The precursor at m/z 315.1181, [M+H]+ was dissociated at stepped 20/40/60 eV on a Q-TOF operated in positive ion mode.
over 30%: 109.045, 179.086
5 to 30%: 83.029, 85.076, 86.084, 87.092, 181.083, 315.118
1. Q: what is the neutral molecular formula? C14H19FN2O3S
2. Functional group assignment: amide; sulfonamide; benzene ring; piperazine; aryl fluoride
3. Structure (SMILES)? CCS(=O)(=O)N1CCN(C(=O)Cc2ccccc2F)CC1
